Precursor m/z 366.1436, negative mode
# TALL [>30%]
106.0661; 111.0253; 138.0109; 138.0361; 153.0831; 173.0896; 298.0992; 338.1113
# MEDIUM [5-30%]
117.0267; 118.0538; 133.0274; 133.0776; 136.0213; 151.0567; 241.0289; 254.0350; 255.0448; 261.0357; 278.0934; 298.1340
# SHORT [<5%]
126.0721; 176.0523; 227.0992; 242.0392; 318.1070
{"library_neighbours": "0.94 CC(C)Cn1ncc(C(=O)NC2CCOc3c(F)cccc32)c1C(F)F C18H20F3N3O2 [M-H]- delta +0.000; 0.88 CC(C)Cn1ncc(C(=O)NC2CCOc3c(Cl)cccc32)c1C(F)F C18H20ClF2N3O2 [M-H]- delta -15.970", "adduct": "[M-H]-", "candidate_formulas": "C18H20F3N3O2 (+0.3 ppm), C11H17F4N9O (+4.5 ppm), C8H24ClF2N9OS (+7.5 ppm); 74 CHNOPSFCl formulas within 10 ppm", "formula": "C18H20F3N3O2", "precursor_ion": "C18H19F3N3O2-", "smiles": "CC(C)Cn1ncc(C(=O)NC2CCOc3ccc(F)cc32)c1C(F)F", "instrument": "Bruker timsTOF Pro 2", "collision_energy": "40 eV", "ccs": "197.9"}
